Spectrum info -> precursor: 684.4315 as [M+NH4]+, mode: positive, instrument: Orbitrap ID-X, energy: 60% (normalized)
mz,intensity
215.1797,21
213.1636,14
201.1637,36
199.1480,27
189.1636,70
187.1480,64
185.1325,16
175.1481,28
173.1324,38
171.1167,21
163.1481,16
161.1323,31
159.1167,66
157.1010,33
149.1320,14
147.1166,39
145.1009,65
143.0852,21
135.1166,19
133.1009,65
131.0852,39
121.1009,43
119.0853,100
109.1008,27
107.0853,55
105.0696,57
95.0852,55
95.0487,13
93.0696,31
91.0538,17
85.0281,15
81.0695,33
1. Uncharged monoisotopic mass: 666.3979
2. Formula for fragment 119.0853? C9H11+
3. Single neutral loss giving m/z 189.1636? C22H41NO11
4. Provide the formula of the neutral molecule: C36H58O11
5. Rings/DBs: 8
6. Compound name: 3-(Hexopyranosyloxy)-2,6,23-trihydroxyolean-12-en-28-oic acid
7. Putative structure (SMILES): CC1(C)CCC2(C(=O)O)CCC3(C)C(=CCC4C5(C)CC(O)C(OC6OC(CO)C(O)C(O)C6O)C(C)(CO)C5C(O)CC43C)C2C1
8. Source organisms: Planchonella obovata, Madhuca longifolia
